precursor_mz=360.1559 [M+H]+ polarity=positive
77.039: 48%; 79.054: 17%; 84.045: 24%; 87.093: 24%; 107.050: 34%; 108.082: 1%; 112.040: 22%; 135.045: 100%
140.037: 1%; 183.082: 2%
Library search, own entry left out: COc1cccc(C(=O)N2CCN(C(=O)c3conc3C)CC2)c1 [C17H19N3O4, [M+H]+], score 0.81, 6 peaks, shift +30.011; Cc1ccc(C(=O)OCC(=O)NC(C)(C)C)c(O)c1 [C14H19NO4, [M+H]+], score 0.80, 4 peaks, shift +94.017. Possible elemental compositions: C18H21N3O5 (+1.4 ppm), C11H18F5N7O (-1.9 ppm), C14H28F2NO3PS (-2.6 ppm), C12H23F2N3O7 (-5.0 ppm), C19H22FN3OS (+5.2 ppm); 71 CHNOPSFCl formulas within 10 ppm. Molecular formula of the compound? C18H21N3O5. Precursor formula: C18H22N3O5+. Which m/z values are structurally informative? 77.039 = phenyl. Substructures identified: amide, imide, phenol, benzene ring, piperazine. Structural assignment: Cc1ccc(C(=O)N2CCN(C(=O)CN3C(=O)CCC3=O)CC2)c(O)c1. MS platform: Bruker timsTOF Pro 2. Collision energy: 60 eV. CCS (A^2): 178.7.
